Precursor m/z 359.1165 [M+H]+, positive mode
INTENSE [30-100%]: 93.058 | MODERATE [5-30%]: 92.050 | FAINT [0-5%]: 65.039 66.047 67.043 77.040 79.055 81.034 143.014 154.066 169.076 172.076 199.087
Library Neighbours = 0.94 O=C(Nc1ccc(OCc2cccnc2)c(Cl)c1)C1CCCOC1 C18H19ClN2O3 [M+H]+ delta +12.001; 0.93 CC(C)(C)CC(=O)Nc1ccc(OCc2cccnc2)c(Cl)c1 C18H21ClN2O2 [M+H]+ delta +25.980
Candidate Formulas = C19H19ClN2O3 (+2.2 ppm), C7H19ClF4N8S (+4.0 ppm), C13H19F4N2O3P (+6.4 ppm), C11H16FN8O3P (+7.0 ppm); 106 CHNOPSFCl formulas within 10 ppm
Formula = C19H19ClN2O3
Fragments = 199.087 C12H11N2O+; 93.058 C6H7N+; 92.050 C6H6N+
Smiles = O=C(Nc1ccc(OCc2cccnc2)c(Cl)c1)C1CC2CCC1O2
Instrument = Bruker timsTOF Pro 2
Collision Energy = 60 eV
Ccs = 178.0
